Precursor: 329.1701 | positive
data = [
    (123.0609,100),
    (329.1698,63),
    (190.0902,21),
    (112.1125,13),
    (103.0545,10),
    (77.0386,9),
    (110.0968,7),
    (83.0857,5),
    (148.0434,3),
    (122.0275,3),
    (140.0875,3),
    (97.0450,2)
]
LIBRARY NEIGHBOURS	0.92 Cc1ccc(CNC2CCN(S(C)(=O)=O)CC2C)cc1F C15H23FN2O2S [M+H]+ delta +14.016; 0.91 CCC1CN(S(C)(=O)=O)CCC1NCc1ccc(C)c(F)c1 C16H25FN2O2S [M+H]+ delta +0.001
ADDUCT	[M+H]+
FORMULA	C16H25FN2O2S
RDBE	5
SMILES	CCC1CN(S(C)(=O)=O)CCC1NCc1cc(C)ccc1F
NAME	3-ethyl-N-[(2-fluoro-5-methylphenyl)methyl]-1-methanesulfonylpiperidin-4-amine
INSTRUMENT	Bruker timsTOF Pro 2
COLLISION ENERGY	stepped 20/40/60 eV
CCS	172.1
